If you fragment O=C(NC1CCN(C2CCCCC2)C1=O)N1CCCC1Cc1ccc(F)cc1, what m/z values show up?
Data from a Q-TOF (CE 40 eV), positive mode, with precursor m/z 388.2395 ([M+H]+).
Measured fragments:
Product m/z|intensity|annotation
82.0661|2|C5H8N+
99.0562|21|C4H7N2O+
109.0456|18|C7H6F+
127.0510|23|C5H7N2O2+
135.0612|7|C9H8F+
161.0772|4|C11H10F+
163.0565|4|C10H8FO+
163.0925|5|C11H12F+
178.1033|4|C11H13FN+
180.1193|32|C11H15FN+
181.1288|5|
188.0880|8|C12H11FN+
206.0985|100|C12H13FNO+
209.1293|56|C11H17N2O2+
